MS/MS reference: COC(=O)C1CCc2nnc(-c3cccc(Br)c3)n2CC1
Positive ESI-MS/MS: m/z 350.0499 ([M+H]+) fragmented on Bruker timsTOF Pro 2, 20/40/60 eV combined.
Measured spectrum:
350.050	999
290.029	437
181.961	148
235.983	53
196.088	45
273.998	43
318.024	40
211.110	28
CCS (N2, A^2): 173.5
